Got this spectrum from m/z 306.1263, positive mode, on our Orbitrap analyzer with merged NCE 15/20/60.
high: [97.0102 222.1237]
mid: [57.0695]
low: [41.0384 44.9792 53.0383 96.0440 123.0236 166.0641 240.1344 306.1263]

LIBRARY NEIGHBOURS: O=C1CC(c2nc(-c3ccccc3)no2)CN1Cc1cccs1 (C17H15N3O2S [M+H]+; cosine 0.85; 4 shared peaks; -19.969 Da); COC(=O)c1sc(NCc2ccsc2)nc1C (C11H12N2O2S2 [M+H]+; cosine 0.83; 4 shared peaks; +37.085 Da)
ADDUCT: [M+H]+
FORMULA: C15H19N3O2S
DIAGNOSTIC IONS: 57.0695 = butyl cation
SMILES: CC(C)(C)c1noc(C2CC(=O)N(Cc3cccs3)C2)n1
